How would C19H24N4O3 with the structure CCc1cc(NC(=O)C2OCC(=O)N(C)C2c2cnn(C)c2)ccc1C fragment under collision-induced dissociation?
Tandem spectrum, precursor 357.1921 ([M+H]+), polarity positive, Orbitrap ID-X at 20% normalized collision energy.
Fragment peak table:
strong (>30%): 114.0551 196.1083 222.0878
medium (5-30%): 138.1028 194.0928 268.1450 275.1396 357.1922
